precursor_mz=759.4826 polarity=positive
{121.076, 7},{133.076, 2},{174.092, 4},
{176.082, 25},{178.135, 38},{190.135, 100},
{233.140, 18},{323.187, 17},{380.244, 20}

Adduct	[2M+H]+
Formula	C22H29N5O
Smiles	Cc1ccc2c(c1)CCN(C(=O)NCc1ccc(N3CCN(C)CC3)nc1)C2
Instrument	Bruker timsTOF Pro 2
Collision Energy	60 eV
Ccs	273.9
